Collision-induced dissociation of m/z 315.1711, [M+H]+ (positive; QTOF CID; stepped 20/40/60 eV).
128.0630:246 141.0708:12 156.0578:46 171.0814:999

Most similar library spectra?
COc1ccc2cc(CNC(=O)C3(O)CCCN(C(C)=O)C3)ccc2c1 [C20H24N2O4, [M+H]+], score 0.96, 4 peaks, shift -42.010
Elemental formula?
C18H22N2O3
For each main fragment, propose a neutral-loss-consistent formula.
171.0814 C12H11O+; 156.0578 C11H8O+; 128.0630 C10H8+
Molecular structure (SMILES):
COc1ccc2cc(CN3CC(OC)CC3C(N)=O)ccc2c1
